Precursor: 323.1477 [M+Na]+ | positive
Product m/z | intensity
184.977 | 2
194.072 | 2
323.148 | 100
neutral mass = 300.1586
formula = C16H20N4O2
precursor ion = C16H20N4NaO2+
smiles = CC(C)c1nnc(C2CCN(C(=O)c3ccccn3)CC2)o1
instrument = Orbitrap ID-X
collision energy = NCE 20%
